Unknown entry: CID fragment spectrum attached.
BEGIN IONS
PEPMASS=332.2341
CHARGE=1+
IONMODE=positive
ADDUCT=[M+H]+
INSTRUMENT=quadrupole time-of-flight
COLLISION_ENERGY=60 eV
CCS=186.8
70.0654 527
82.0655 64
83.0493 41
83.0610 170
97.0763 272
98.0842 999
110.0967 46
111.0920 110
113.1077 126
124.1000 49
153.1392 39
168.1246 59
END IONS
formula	C19H29N3O2
smiles	Cc1ccc(NC(=O)CN2CCN(CC3CCOC3)CC2)c(C)c1
